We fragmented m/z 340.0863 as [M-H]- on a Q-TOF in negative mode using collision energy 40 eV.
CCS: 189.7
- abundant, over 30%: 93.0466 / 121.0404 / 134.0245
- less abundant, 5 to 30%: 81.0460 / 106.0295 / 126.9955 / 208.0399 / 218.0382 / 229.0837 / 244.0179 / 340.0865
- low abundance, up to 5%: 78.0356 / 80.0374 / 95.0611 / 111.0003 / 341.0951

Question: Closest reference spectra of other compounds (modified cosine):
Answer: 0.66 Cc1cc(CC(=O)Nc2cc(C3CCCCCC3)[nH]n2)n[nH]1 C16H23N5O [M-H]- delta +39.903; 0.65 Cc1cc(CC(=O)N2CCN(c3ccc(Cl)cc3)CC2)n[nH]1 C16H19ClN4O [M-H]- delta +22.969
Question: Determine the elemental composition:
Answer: C18H16ClN3O2
Question: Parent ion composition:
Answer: C18H15ClN3O2-
Question: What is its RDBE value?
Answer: 12
Question: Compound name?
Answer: N-[4-(2-chlorophenoxy)phenyl]-2-(2-methyl-1H-imidazol-1-yl)acetamide
Question: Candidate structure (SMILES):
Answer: Cc1nccn1CC(=O)Nc1ccc(Oc2ccccc2Cl)cc1
